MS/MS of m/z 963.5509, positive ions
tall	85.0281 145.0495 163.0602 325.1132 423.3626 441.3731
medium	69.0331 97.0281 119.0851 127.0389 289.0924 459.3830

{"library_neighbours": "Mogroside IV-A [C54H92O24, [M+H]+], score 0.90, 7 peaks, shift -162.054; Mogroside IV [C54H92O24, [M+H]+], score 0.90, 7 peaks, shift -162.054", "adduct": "[M+H]+", "formula": "C48H82O19", "fragments": "163.0602 C6H11O5+, 145.0495 C6H9O4+, 85.0281 C4H5O2+", "class": "Lipids and lipid-like molecules / Steroids and steroid derivatives", "smiles": "OC1C(OCC2OC(OC(CCC(C)C3CCC4(C)C5CC=C6C(CCC(O)C6(C)C)C5(C)C(O)CC34C)C(C)(C)O)C(OC3OC(CO)C(O)C(O)C3O)C(O)C2O)OC(CO)C(O)C1O", "name": "Mogroside III A1", "instrument": "Orbitrap ID-X", "collision_energy": "merged NCE 15/20/60"}
